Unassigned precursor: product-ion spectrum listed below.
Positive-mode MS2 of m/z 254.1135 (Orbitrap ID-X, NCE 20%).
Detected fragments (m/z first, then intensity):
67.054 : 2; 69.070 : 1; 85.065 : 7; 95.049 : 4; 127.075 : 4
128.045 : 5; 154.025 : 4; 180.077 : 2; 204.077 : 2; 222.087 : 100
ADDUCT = [M+H]+
FORMULA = C11H15N3O4
GROUPS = carboxylic acid; amide; methoxy; pyrazole
SMILES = O(C)C1(CC(=O)Nc2cc(C(=O)O)[nH]n2)CCC1
